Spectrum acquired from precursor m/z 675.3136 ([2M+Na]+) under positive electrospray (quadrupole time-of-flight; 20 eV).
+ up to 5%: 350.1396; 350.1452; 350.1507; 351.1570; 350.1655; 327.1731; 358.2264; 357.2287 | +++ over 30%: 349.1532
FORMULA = C19H22N2O3
FRAGMENTS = 349.1532 C19H22N2NaO3+
